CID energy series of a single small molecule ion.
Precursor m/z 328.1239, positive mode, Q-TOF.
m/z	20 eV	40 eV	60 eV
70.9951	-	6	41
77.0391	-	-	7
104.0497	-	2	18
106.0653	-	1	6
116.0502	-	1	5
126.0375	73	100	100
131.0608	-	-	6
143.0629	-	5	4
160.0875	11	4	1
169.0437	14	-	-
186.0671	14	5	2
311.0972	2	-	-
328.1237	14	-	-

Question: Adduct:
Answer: [M+H]+
Question: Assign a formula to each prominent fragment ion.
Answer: 186.0671 C10H8N3O+, 169.0437 C7H9N2OS+, 160.0875 C9H10N3+, 126.0375 C6H8NS+
Question: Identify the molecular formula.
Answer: C16H17N5OS
Question: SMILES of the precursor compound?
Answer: N(Cc1csc(CC)n1)C(=O)Nc1cnn(-c2ccccc2)c1
